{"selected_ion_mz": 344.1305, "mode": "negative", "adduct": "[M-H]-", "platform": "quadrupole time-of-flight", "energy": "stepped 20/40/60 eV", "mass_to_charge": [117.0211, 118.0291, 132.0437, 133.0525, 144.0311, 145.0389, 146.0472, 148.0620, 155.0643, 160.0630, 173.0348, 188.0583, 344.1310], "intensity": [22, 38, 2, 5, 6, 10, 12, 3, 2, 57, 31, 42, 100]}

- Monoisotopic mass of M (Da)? 345.1372
- Proposed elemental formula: C15H19N7OS
- Product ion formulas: 188.0583 C8H6N5O-; 173.0348 C7H3N5O-; 160.0630 C7H6N5-; 146.0472 C6H4N5-; 117.0211 C5HN4-
- Putative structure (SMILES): CCc1nc(CN(C)C(=O)CN(C)c2ncnc3nc[nH]c23)cs1
- Can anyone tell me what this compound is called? N-[(2-ethyl-1,3-thiazol-4-yl)methyl]-N-methyl-2-[methyl(7H-purin-6-yl)amino]acetamide
